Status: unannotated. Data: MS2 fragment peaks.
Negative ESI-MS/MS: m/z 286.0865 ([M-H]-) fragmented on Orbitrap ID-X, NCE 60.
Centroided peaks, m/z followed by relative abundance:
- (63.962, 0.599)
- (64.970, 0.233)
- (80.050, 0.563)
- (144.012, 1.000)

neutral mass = 287.0940
precursor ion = C11H16N3O4S-
fragments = 144.012 C5H6NO2S-, 80.050 C5H6N-, 64.970 HO2S-, 63.962 O2S-
formula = C11H17N3O4S
rdbe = 5
groups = amide; alcohol; sulfonamide
smiles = CNC(=O)c1cc(S(=O)(=O)N2CC(CO)C2)cn1C
